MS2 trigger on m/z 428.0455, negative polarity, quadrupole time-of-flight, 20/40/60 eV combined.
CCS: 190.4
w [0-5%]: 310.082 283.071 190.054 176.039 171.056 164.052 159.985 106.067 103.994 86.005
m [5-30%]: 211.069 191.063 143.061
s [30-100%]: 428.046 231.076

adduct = [M-H]-
neutral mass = 429.0526
precursor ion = C18H14ClF3N3O2S-
fragments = 211.069 C10H9F2N2O-; 143.061 C9H7N2-
formula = C18H15ClF3N3O2S
rdbe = 11
groups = amide; aniline nitrogen; benzene ring; thiophene; trifluoromethyl; aryl chloride
name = 3-({[5-(5-chlorothiophen-2-yl)-1,2-oxazol-4-yl]methyl}amino)-4-methyl-N-(2,2,2-trifluoroethyl)benzamide
smiles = Cc1ccc(C(=O)NCC(F)(F)F)cc1NCc1cnoc1-c1ccc(Cl)s1
